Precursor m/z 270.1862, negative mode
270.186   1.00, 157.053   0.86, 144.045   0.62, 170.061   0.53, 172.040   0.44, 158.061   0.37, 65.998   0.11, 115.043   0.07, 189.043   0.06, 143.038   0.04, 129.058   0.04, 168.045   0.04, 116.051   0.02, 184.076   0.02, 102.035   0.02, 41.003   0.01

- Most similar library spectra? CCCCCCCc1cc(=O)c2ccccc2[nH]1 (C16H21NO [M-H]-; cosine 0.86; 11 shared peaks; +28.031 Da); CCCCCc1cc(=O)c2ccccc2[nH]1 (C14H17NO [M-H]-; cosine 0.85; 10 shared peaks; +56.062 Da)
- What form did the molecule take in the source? [M-H]-
- Candidate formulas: C18H25NO (-0.5 ppm), C8H23F2N7O (+1.0 ppm), C13H25F4N (+4.3 ppm), C15H26FNO2 (-4.7 ppm)
- So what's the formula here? C18H25NO
- Product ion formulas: 170.061 C11H8NO-; 158.061 C10H8NO-; 157.053 C10H7NO-; 144.045 C9H6NO-; 115.043 C8H5N-
- Chemotaxonomic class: Organoheterocyclic compounds / Quinolines and derivatives
- Write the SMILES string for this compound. CCCCCCCCCc1cc(=O)c2ccccc2[nH]1
- Name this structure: 2-Nonylquinolin-4(1h)-One
- Instrument: Orbitrap ID-X, MSn scans merged into one pseudo-MS2
- Energy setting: merged NCE 20/40/60
